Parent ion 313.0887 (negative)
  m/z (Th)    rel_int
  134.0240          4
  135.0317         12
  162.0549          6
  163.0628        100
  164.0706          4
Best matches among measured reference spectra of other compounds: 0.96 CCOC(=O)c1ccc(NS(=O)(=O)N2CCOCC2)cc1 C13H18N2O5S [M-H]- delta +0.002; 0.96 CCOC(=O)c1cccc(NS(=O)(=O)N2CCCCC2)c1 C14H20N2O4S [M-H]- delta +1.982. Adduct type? [M-H]-. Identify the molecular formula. C14H14N6OS. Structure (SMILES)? c1cc(-c2csc(N3CCOCC3)n2)cc(-n2cnnn2)c1. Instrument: Orbitrap ID-X. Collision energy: NCE 60.
